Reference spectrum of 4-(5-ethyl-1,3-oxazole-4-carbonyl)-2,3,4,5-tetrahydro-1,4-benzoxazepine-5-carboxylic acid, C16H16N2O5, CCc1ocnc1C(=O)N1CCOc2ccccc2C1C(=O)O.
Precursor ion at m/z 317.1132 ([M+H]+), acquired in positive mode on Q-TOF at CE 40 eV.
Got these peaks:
**strong (>30%)** 123.0560 [C6H7N2O+], 124.0400 [C6H6NO2+], 167.0821 [C8H11N2O2+]
**medium (5-30%)** 148.0763 [C9H10NO+]
Ion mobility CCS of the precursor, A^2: 167.7
